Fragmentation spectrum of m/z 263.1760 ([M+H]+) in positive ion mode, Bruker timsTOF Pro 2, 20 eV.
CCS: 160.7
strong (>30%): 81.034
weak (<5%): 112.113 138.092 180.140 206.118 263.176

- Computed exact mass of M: 262.1681
- Give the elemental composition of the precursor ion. C15H23N2O2+
- Key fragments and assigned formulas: 138.092 C8H12NO+; 81.034 C5H5O+
- Give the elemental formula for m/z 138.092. C8H12NO+
- Seeing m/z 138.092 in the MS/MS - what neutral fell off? C7H11NO
- Which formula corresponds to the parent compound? C15H22N2O2
- Ring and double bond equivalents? 6
- Annotated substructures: urea; furan
- Give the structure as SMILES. c1occc1CN(C(=O)NC1CC1)C1CCCCC1
- Library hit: 1-cyclohexyl-3-cyclopropyl-1-[(furan-3-yl)methyl]urea
